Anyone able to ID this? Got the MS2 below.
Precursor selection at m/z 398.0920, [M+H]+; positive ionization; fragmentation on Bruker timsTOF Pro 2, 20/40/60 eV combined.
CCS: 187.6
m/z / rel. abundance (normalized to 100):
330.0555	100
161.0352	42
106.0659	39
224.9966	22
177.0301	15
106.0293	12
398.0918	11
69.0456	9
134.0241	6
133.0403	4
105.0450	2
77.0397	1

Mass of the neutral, [M+H]+ basis: 398.0920 - 1.0073 = 397.0847 Da
Candidate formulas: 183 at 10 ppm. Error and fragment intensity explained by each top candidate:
C12H14F3N5O7 +0.5 ppm, 100%
C18H12F5N3O2 -0.6 ppm, 100%
C18H15N5O4S +0.6 ppm, 100%
C13H18F2N3O7P -0.8 ppm, 100%
C21H12ClN7 +1.1 ppm, 100%
Fragments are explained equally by C18H15N5O4S and C21H12ClN7; identified formula C18H15N5O4S (+0.6 ppm, RDBE 14).
Formulas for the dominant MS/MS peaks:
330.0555 C15H12N3O4S+, loss of C3H4N2
224.9966 C8H5N2O4S+, loss of C10H11N3
161.0352 C8H5N2O2+, loss of C10H11N3O2S
106.0659 C7H8N+, loss of C11H8N4O4S
69.0456 C3H5N2+, loss of C15H11N3O4S
Assign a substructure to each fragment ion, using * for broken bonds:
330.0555 *Cc1ccc(NS(=O)(=O)c2ccc3[nH]c(=O)[nH]c(=O)c3c2)cc1
224.9966 *S(=O)(=O)c1ccc2[nH]c(=O)[nH]c(=O)c2c1
161.0352 *c1ccc2[nH]c(=O)[nH]c(=O)c2c1
106.0659 *Cc1ccc(N*)cc1
Answer: N-{4-[(1H-imidazol-1-yl)methyl]phenyl}-2,4-dioxo-1,2,3,4-tetrahydroquinazoline-6-sulfonamide; C18H15N5O4S; O=c1[nH]c(=O)c2cc(S(=O)(=O)Nc3ccc(Cn4ccnc4)cc3)ccc2[nH]1
